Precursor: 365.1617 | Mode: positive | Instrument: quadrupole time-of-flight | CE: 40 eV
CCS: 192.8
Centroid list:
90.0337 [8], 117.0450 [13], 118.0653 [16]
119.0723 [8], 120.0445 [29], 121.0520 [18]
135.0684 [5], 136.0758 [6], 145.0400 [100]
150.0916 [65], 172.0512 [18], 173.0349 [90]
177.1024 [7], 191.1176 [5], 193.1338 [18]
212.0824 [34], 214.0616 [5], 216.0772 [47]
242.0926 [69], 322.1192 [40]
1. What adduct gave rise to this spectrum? [M+H]+
2. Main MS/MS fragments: 322.1192 C18H16N3O3+; 242.0926 C13H12N3O2+; 216.0772 C11H10N3O2+; 212.0824 C12H10N3O+; 173.0349 C9H5N2O2+; 150.0916 C9H12NO+; 145.0400 C8H5N2O+; 120.0445 C7H6NO+
3. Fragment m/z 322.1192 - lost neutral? C2H5N
4. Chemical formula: C20H20N4O3
5. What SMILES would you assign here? COc1ccccc1N1CCN(C(=O)c2n[nH]c(=O)c3ccccc23)CC1
